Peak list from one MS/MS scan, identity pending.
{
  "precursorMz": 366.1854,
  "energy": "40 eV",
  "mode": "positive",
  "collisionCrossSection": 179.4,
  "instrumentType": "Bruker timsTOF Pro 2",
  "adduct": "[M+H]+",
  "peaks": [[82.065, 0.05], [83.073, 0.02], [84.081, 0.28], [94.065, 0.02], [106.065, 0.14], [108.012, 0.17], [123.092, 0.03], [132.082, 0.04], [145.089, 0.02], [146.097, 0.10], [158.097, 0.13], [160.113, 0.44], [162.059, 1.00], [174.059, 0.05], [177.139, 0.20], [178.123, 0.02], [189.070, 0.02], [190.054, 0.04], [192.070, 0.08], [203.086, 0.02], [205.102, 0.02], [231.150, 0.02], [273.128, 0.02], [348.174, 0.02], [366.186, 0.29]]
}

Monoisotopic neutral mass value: 365.1773. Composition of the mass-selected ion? C18H28N3O3S+. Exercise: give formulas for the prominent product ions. 177.139 C11H17N2+, 162.059 C6H12NO2S+, 160.113 C11H14N+, 108.012 C2H6NO2S+, 84.081 C5H10N+. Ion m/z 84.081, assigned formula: C5H10N+. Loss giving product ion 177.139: C7H11NO3S. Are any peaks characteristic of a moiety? 84.081 = tetrahydropyridinium (piperidine type). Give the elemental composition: C18H27N3O3S. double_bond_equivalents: 7. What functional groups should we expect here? amide; aniline nitrogen; sulfonamide; benzene ring; piperidine; pyrrolidine. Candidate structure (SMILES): CS(=O)(=O)N1CCC(C(=O)NCC2CCN(c3ccccc3)C2)CC1.
